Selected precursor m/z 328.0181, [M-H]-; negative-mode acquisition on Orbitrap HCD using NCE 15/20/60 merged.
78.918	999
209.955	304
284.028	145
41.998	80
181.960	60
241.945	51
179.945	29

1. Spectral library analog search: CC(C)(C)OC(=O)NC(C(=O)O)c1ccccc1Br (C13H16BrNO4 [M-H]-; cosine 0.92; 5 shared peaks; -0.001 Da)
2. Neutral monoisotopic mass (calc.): 329.0263
3. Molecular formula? C13H16BrNO4
4. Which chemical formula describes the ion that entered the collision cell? C13H15BrNO4-
5. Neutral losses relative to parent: CO2 (carbon dioxide) to 284.028
6. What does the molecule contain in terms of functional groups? carboxylic acid; carbamate; benzene ring; aryl bromide
7. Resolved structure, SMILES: CC(C)(C)OC(=O)NC(C(=O)O)c1ccc(Br)cc1
